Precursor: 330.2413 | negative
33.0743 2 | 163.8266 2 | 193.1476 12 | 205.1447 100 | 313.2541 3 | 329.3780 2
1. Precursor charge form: [M-H]-
2. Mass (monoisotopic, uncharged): 331.2484
3. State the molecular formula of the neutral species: C17H29N7
4. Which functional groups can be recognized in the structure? tertiary amine; piperidine
5. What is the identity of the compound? 1-[(1-tert-butyl-1H-1,2,4-triazol-5-yl)methyl]-2-[5-(propan-2-yl)-1H-1,2,4-triazol-3-yl]piperidine
6. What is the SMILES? CC(C)c1nc(C2CCCCN2Cc2ncnn2C(C)(C)C)n[nH]1
7. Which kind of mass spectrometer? Bruker timsTOF Pro 2
8. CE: 40 eV
9. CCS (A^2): 195.7
